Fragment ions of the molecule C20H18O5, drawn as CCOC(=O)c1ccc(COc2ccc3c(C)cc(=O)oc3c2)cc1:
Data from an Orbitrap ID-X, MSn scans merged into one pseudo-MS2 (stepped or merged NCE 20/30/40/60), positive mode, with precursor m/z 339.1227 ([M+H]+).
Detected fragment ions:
+++ (> 30 %) | 311.091, 135.044, 118.041, 107.049, 90.046, 89.038
++ (5–30 %) | 163.075, 63.023
